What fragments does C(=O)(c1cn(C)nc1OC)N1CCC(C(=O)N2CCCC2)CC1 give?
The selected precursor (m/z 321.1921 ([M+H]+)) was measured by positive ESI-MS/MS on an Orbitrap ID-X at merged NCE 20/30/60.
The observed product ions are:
Tall, over 30% at m/z 139.0498,209.1285,321.1921.
Medium, 5 to 30% at m/z 71.0600.
Short, up to 5% at m/z 98.0597,166.1223,181.1335.
